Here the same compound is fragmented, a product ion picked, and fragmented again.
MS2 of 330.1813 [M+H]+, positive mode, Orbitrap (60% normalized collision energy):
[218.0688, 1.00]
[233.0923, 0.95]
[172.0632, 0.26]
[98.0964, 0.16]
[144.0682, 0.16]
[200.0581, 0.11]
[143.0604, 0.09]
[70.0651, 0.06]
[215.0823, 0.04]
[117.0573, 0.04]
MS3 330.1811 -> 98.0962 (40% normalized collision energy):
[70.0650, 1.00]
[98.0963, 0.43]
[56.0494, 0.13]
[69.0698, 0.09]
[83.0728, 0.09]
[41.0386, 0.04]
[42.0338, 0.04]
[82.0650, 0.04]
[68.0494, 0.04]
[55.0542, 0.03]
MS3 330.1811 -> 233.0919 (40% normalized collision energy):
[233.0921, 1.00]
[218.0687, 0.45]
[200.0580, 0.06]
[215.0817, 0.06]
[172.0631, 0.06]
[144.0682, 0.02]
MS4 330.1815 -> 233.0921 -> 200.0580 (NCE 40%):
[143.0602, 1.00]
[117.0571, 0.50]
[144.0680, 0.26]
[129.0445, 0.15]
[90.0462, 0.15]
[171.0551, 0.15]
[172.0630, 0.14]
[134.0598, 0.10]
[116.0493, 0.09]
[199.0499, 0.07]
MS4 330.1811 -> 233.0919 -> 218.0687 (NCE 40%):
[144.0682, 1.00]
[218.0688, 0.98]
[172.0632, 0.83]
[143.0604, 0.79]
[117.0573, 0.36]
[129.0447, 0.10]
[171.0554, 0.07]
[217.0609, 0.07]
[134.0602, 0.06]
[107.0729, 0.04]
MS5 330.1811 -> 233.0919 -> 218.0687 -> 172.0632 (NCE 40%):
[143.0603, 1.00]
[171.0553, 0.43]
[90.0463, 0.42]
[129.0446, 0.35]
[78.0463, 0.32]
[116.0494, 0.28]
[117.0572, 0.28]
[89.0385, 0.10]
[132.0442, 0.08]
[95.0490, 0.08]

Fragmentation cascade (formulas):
C18H24N3O3+ -(C12H12N2O3)-> C6H12N+
Which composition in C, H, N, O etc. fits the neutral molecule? C18H23N3O3. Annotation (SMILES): COc1ccc(C)cc1-n1cnc(C(=O)N2CCCC2(C)CO)c1.
